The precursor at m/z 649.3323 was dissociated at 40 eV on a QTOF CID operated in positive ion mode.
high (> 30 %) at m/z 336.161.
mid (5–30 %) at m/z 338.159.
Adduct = [2M+Na]+
Formula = C16H27NO3S
Fragments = 336.161 C16H27NNaO3S+
